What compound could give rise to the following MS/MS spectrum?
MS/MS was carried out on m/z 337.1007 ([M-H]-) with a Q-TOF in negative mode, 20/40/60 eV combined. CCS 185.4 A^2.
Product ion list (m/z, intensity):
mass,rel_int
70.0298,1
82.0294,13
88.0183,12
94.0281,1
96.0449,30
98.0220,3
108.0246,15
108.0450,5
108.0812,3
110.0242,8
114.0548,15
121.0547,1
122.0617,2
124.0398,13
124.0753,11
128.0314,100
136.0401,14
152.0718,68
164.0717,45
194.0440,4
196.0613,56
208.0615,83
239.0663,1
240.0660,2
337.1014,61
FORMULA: C16H16F2N2O4
SMILES: O=C(NC1(C(=O)O)CCC1)C1CC(=O)N(c2cc(F)cc(F)c2)C1
